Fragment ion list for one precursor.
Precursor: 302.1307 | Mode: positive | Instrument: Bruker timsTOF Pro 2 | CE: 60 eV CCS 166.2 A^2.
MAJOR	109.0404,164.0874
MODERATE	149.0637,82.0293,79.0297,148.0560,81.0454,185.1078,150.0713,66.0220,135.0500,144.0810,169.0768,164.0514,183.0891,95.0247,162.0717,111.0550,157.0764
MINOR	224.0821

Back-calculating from [M+H]+, 302.1307 - 1.0073 yields a neutral mass of 301.1234 Da.
Formula: C16H16FN3O2, +2.6 ppm, RDBE 10 (one of 32 candidates at 10 ppm).
Candidate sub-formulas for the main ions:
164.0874 C10H11FN+, loss of C6H6N2O2
164.0514 C9H7FNO+, loss of C7H10N2O
150.0713 C9H9FN+, loss of C7H8N2O2
149.0637 C9H8FN+, loss of C7H9N2O2
148.0560 C9H7FN+, loss of C7H10N2O2
144.0810 C10H10N+, loss of C6H7FN2O2
135.0500 C8H6FN+, loss of C8H11N2O2
Each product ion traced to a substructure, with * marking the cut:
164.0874 *N1CCCc2c(C)ccc(F)c21
150.0713 *c1ccc(F)c2c1CCCN2*
149.0637 *c1ccc(F)c2c1CCCN2*
148.0560 *c1ccc(F)c2c1CCCN2*
The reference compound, COc1cncc(C(=O)N2CCCc3c(C)ccc(F)c32)n1, has the formula C16H16FN3O2.
